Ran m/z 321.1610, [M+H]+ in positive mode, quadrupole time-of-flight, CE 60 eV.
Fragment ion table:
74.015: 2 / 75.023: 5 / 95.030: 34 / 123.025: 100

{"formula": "C17H21FN2O3", "smiles": "COC1CC(C(=O)N2CCCC2)N(C(=O)c2ccccc2F)C1"}
